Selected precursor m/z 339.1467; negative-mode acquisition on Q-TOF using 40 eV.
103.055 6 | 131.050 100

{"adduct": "[M-H]-", "formula": "C18H20N4O3", "groups": "amide, benzene ring, furan", "smiles": "Cc1c(C(=O)N(C)CC2OCCC2c2ncn[nH]2)oc2ccccc12"}
